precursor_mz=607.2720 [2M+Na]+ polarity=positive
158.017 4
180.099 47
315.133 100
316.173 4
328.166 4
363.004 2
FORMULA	C15H20N2O4
PRECURSOR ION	C30H40N4NaO8+
FRAGMENTS	180.099 C8H15NNaO2+
SMILES	Cc1cnc(C(=O)N2CCOC3(CCCOC3)C2)c(O)c1
NAME	2-{1,8-dioxa-4-azaspiro[5.5]undecane-4-carbonyl}-5-methylpyridin-3-ol
INSTRUMENT	Bruker timsTOF Pro 2
COLLISION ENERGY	60 eV
CCS	231.7
